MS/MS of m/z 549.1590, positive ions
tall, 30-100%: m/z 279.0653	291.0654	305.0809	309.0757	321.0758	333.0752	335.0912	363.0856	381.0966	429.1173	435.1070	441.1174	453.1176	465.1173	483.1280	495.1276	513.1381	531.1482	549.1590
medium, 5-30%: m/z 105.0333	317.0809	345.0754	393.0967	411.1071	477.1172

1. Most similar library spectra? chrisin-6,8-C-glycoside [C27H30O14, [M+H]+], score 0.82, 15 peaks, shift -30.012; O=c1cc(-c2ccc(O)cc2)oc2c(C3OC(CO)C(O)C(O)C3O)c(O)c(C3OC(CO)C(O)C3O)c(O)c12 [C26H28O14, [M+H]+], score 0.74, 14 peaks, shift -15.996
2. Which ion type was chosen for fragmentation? [M+H]+
3. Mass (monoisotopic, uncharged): 548.1530
4. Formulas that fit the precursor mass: C18H37ClF3N2O5PS2 (-0.9 ppm), C26H28O13 (-2.3 ppm), C17H31Cl2FN8O5S (+3.3 ppm), C24H34Cl2F4O3S (-4.5 ppm), C17H24F4N6O10 (+5.0 ppm); 339 CHNOPSFCl formulas within 5 ppm
5. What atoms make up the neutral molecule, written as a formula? C26H28O13
6. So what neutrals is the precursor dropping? H2O (water) to 531.1482
7. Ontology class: Phenylpropanoids and polyketides > Flavonoids > Flavonoid glycosides
8. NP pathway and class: Shikimates and Phenylpropanoids / Flavonoids
9. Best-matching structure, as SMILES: c1cccc(-c2cc(=O)c3c(O)c(C4OC(CO)C(O)C(O)C4O)c(O)c(C4OCC(O)C(O)C4O)c3o2)c1
10. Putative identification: Chrysin 6-C-glucoside 8-C-arabinoside
11. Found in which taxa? Scutellaria baicalensis
12. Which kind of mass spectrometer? Orbitrap ID-X
13. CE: NCE 15/20/60 merged
